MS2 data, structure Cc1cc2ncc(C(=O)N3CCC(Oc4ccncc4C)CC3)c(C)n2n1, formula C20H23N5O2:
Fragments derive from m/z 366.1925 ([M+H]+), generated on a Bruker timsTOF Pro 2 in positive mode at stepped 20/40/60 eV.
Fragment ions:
Peak m/z & Intensity & assignment \\
174.0669 & 100 & C9H8N3O+ \\
110.0604 & 48 & C6H8NO+ \\
257.1403 & 9 & C14H17N4O+ \\
146.0718 & 7 & C8H8N3+ \\
108.0559 & 6 &  \\
366.1924 & 6 & C20H24N5O2+ \\
283.1189 & 5 &  \\
CCS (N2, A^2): 204.4
